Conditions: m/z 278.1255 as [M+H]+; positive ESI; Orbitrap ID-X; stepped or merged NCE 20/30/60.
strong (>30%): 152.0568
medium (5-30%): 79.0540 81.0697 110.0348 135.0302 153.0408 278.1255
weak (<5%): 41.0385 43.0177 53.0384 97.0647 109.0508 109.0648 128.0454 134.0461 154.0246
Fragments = 152.0568 C5H6N5O+, 135.0302 C5H3N4O+, 81.0697 C6H9+, 79.0540 C6H7+
Diagnostic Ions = 152.0568 = protonated guanine
Formula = C12H15N5O3
Rdbe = 8
Name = Entecavir
Smiles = C=C1C(CO)C(O)CC1n1cnc2c(=O)nc(N)[nH]c21
